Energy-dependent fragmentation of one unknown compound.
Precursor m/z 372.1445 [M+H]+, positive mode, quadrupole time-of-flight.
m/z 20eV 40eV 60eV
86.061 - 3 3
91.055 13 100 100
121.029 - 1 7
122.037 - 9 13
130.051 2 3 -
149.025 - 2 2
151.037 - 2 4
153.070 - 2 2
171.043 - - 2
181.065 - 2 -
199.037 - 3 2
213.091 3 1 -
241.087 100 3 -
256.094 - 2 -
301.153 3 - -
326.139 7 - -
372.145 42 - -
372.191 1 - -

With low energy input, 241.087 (C15H13O3+) is the prominent product ion; with high energy input, 91.055 (C7H7+) is.
1. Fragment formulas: 241.087 C15H13O3+, 122.037 C7H6O2+, 91.055 C7H7+
2. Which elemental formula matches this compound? C20H21NO6
3. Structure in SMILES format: COc1cc(C(=O)N2CCOC(C(=O)O)C2)ccc1OCc1ccccc1
4. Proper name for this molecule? 4-[4-(benzyloxy)-3-methoxybenzoyl]morpholine-2-carboxylic acid
